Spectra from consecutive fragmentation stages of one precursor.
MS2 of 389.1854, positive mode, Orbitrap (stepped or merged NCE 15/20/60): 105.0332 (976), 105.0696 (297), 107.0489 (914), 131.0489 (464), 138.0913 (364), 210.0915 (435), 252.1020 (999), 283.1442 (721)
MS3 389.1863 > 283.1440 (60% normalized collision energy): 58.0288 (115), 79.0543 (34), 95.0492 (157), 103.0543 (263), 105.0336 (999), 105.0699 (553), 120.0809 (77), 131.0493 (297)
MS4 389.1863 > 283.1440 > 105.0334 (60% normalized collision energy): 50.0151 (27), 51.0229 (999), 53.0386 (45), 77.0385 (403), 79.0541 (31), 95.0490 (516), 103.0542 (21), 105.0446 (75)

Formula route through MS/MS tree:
C24H25N2O3+ -(C7H6O)-> C17H19N2O2+ -(C10H14N2O)-> C7H5O+
- PRECURSOR_TYPE: [M+H]+
- Molecular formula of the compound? C24H24N2O3
- What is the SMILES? CN(Cc1ccc(O)cc1)C(=O)CC(NC(=O)c1ccccc1)c1ccccc1
